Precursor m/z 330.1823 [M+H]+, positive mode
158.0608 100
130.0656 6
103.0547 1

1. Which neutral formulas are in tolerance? C12H29Cl2N5O (+0.3 ppm), C18H23N3O3 (+3.3 ppm), C15H27ClF3NO (+5.2 ppm), C12H28ClN3O5 (+9.9 ppm); 35 CHNOPSFCl formulas within 10 ppm
2. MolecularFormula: C18H23N3O3
3. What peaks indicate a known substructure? 130.0656 = indolylmethyl (quinolinium)
4. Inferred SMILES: CC(CC(=O)O)N1CCN(C(=O)c2cn(C)c3ccccc23)CC1
5. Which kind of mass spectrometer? Bruker timsTOF Pro 2
6. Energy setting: 40 eV
7. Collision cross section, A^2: 183.6
